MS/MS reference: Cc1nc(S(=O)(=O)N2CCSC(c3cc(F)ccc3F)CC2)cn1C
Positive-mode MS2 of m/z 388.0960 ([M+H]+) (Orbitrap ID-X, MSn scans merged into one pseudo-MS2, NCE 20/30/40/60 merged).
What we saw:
42.0338[15] (C2H4N+)
54.0337[11] (C3H4N+)
56.0494[22] (C3H6N+)
57.0134[19]
63.0228[7]
81.0134[8]
83.0290[24]
88.0213[6] (C3H6NS+)
95.0602[8] (C5H7N2+)
96.0680[14] (C5H8N2+)
101.0195[18]
107.0290[18] (C7H4F+)
127.0352[84] (C7H5F2+)
133.0446[100] (C9H6F+)
144.0350[17]
153.0508[32] (C9H7F2+)
177.0326[58]
188.0486[6] (C6H10N3O2S+)
248.0520[19] (C8H14N3O2S2+)
388.0957[8] (C16H20F2N3O2S2+)
